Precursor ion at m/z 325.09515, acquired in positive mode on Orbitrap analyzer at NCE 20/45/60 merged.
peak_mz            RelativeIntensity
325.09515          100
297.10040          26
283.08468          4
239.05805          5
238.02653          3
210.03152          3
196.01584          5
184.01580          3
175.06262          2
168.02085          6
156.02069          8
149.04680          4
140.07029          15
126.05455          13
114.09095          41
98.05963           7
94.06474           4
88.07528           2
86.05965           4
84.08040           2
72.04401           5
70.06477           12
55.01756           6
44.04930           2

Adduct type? [M+H]+
Possible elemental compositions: C14H17FN4S2 (0.0 ppm), C12H20O8S (0.0 ppm), C15H17ClN2O4 (+0.6 ppm), C13H13FN4O5 (+2.7 ppm), C13H21FO4S2 (+4.1 ppm); 36 CHNOPSFCl formulas within 5 ppm
Top-ranked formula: C15H17ClN2O4
Fragment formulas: 297.10040 C14H18ClN2O3+; 168.02085 C8H7ClNO+; 156.02069 C7H7ClNO+; 140.07029 C7H10NO2+; 126.05455 C6H8NO2+; 114.09095 C6H12NO+; 98.05963 C5H8NO+; 70.06477 C4H8N+
Diagnostic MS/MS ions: 70.06477 = pyrrolinium (proline/pyrrolidine immonium)
Substructures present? imide; methoxy; tertiary amine; benzene ring; morpholine; aryl chloride
Please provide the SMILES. COc1ccc(N2C(=O)CC(N3CCOCC3)C2=O)cc1Cl
Chemical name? 1-(3-chloro-4-methoxyphenyl)-3-(4-morpholinyl)-2,5-pyrrolidinedione
